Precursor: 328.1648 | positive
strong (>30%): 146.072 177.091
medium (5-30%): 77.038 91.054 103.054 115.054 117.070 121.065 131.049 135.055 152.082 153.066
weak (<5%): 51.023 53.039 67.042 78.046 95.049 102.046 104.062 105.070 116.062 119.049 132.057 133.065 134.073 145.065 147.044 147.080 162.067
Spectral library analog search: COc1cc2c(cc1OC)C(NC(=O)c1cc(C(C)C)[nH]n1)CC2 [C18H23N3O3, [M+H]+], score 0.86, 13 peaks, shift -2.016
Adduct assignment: [M+H]+
What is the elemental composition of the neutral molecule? C18H21N3O3
Formula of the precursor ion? C18H22N3O3+
Common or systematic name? N-(5,6-dimethoxy-2,3-dihydro-1H-inden-1-yl)-1,4,5,6-tetrahydrocyclopenta[c]pyrazole-3-carboxamide
Structure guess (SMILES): COc1cc2c(cc1OC)C(NC(=O)c1n[nH]c3c1CCC3)CC2
Which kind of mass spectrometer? Orbitrap ID-X, MSn scans merged into one pseudo-MS2
Which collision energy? NCE 15/20/40/60 merged
